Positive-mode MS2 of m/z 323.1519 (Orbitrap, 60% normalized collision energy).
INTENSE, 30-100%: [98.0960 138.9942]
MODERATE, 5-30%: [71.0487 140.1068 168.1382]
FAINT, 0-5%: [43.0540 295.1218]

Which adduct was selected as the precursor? [M+H]+. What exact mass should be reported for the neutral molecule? 322.1448. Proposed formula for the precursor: C17H24ClN2O2+. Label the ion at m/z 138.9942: C7H4ClO+. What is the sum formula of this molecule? C17H23ClN2O2. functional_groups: amide; tertiary amine; benzene ring; piperidine; aryl chloride. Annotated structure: O=C(NCC1CCN(C2CCOC2)CC1)c1ccccc1Cl.
